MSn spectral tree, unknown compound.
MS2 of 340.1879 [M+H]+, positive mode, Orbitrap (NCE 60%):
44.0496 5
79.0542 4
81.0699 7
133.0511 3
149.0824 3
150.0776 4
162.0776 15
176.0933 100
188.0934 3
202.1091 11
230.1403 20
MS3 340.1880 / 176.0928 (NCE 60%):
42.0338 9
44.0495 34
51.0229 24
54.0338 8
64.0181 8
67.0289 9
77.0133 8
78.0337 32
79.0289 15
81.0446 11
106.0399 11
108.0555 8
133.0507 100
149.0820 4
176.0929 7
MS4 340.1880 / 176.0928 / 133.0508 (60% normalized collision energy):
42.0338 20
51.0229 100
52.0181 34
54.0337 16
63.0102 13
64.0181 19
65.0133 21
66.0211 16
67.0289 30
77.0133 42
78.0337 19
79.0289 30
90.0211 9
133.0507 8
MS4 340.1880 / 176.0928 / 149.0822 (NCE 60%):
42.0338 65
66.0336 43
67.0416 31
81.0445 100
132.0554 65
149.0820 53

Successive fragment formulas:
C17H22N7O+, minus C9H12N2O gives C8H10N5+, minus C2H5N gives C6H5N4+
C17H22N7O+, minus C9H12N2O gives C8H10N5+, minus CHN gives C7H9N4+
Question: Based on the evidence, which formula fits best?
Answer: C17H21N7O
Question: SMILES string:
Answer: Cc1cnc(OCC2CCCN(c3ncnc4c3cnn4C)C2)nc1
